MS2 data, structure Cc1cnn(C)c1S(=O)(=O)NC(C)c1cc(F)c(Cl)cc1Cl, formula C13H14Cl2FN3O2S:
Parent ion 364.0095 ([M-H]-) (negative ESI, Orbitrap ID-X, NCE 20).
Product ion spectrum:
#ProductMz	norm. int.
364.0090	1.00
200.0492	0.38
162.9518	0.07
159.0229	0.03
